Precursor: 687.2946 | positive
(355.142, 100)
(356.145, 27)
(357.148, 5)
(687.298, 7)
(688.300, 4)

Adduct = [2M+Na]+
Neutral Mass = 332.1525
Formula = C21H20N2O2
Fragments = 355.142 C21H20N2NaO2+
Rdbe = 13
Instrument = Bruker timsTOF Pro 2
Collision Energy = 20/40/60 eV combined
Ccs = 252.5
